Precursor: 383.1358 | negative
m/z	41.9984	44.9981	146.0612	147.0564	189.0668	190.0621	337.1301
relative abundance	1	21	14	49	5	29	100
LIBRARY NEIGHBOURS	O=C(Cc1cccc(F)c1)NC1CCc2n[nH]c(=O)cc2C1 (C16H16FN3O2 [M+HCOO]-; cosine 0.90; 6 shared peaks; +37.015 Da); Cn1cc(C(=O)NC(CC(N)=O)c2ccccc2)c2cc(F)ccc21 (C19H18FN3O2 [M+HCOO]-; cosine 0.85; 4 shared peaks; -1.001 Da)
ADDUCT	[M+HCOO]-
FORMULA	C18H18N4O3
SMILES	COc1ccn2ncc(C(=O)NC(Cc3ccccc3)C(N)=O)c2c1
INSTRUMENT	Orbitrap ID-X
COLLISION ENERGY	NCE 20
